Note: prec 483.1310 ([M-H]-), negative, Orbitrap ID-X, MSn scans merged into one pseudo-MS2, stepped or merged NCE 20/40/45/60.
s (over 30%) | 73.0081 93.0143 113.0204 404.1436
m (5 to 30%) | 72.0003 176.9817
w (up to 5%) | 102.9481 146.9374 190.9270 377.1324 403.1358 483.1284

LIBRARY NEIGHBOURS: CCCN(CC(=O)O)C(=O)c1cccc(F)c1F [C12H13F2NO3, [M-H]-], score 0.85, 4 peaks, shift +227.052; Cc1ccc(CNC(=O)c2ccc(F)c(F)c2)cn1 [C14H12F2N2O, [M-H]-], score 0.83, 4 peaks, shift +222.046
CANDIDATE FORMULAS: C15H24F3N8O3PS (+0.2 ppm), C24H22F2N4O3S (+0.4 ppm), C20H26F5N2O2PS (+2.1 ppm), C20H31Cl2FN2O4S (+3.5 ppm), C16H18F6N8O3 (-4.8 ppm); 209 CHNOPSFCl formulas within 5 ppm
FORMULA: C24H22F2N4O3S
FRAGMENTS: 113.0204 C6H3F2-, 93.0143 C6H2F-, 73.0081 C6H-
CLASS: Organoheterocyclic compounds > Benzimidazoles > Phenylbenzimidazoles
GROUPS: amide, aniline nitrogen, sulfonamide, benzene ring, imidazole, aryl fluoride
NAME: 4-[5-(3,5-DIFLUOROBENZENESULFONAMIDO)-1-METHYL-1H-1,3-BENZODIAZOL-2-YL]-N-(PROPAN-2-YL)BENZAMIDE
SMILES: CC(C)NC(=O)c1ccc(-c2nc3cc(NS(=O)(=O)c4cc(F)cc(F)c4)ccc3n2C)cc1
